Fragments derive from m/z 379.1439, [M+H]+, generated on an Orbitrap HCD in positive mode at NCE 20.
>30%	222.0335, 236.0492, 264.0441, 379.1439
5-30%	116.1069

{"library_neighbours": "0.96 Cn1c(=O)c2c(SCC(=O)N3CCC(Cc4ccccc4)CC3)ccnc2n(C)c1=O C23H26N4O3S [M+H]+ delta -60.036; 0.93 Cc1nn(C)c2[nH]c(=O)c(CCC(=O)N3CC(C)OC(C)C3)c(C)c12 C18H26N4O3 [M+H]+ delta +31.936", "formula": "C17H22N4O4S", "precursor_ion": "C17H23N4O4S+", "rdbe": "9", "smiles": "CC1CN(C(=O)CSc2ccnc3c2c(=O)n(C)c(=O)n3C)CC(C)O1"}
